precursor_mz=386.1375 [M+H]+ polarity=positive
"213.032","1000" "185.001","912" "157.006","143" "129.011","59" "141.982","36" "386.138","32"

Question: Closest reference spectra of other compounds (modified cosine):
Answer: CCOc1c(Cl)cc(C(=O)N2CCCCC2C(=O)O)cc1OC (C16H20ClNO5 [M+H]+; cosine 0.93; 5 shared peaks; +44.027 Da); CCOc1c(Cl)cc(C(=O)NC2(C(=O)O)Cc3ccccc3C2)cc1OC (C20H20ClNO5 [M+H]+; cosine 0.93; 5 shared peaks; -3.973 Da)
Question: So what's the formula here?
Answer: C18H24ClNO6
Question: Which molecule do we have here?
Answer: 3-[1-(3-chloro-4-ethoxy-5-methoxyphenyl)-N-(oxan-4-yl)formamido]propanoic acid
Question: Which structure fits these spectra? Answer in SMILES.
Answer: Clc1cc(C(=O)N(CCC(=O)O)C2CCOCC2)cc(OC)c1OCC
Question: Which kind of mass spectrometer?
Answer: Bruker timsTOF Pro 2
Question: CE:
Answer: 20/40/60 eV combined
Question: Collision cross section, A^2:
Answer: 189.5
